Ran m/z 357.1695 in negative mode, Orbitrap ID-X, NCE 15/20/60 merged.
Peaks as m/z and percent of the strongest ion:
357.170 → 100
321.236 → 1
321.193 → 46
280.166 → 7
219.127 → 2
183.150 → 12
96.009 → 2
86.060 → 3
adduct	[M+Cl]-
candidate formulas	C16H26N4O3 (-1.2 ppm), C11H27ClN8O (+1.4 ppm), C15H30O7 (+2.9 ppm); 10 CHNOPSFCl formulas within 5 ppm
formula	C16H26N4O3
fragments	321.193 C16H25N4O3-; 280.166 C14H22N3O3-; 183.150 C10H19N2O-; 86.060 C4H8NO-
groups	amide, urea, piperidine
smiles	Cc1noc(C)c1NC(=O)N1CCCC(CNC(=O)C(C)C)C1
